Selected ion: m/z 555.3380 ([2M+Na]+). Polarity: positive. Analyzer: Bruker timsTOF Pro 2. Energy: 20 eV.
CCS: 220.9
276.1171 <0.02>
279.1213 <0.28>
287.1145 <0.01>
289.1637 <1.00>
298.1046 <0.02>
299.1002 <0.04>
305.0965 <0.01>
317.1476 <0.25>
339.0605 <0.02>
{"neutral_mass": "266.1743", "formula": "C13H22N4O2", "precursor_ion": "C26H44N8NaO4+", "fragments": "289.1637 C13H22N4NaO2+"}
